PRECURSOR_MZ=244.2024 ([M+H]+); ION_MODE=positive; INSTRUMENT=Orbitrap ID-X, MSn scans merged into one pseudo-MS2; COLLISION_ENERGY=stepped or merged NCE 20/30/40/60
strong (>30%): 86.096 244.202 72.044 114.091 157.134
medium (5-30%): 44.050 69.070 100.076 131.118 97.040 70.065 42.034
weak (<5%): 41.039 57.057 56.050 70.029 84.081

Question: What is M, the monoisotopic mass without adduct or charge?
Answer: 243.1947
Question: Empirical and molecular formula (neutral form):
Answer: C12H25N3O2
Question: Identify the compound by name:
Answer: (2S,3S)-2-Amino-3-methyl-N-(2-morpholinoethyl)pentanamide
Question: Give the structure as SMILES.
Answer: CCC(C)C(N)C(=O)NCCN1CCOCC1
